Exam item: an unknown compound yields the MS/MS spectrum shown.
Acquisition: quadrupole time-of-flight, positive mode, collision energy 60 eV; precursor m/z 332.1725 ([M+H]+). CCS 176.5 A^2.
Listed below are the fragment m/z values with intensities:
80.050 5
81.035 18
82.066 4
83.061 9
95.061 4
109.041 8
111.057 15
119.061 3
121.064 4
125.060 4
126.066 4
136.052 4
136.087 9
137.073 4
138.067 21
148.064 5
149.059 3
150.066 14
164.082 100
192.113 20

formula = C16H21N5O3
name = 3-[(furan-3-yl)methyl]-1-[1-(4-methyl-3-oxo-3,4-dihydropyrazin-2-yl)piperidin-3-yl]urea
smiles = Cn1ccnc(N2CCCC(NC(=O)NCc3ccoc3)C2)c1=O
